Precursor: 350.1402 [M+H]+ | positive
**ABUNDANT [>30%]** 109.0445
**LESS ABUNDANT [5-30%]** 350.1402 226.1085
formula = C19H16FN5O
diagnostic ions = 109.0445 = fluorobenzyl
rdbe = 14
groups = lactam, benzene ring, pyrimidine, aryl fluoride
smiles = Cc1nc(-c2cnccn2)nc2c1CCC(=O)N2Cc1ccccc1F
name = 8-[(2-FLUOROPHENYL)METHYL]-4-METHYL-2-(PYRAZIN-2-YL)-5H,6H,7H,8H-PYRIDO[2,3-D]PYRIMIDIN-7-ONE
instrument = Orbitrap ID-X
collision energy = 45% (normalized)
